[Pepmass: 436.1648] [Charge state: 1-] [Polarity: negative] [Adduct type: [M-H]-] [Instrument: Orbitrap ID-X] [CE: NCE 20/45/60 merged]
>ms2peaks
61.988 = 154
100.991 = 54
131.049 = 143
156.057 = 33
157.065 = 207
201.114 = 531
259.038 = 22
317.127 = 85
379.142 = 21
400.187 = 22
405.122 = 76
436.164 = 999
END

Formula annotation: C22H24ClN7O
Report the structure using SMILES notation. CNC(=O)c1ccccc1Nc1nc(Nc2ccc(N3CCNCC3)cc2)ncc1Cl
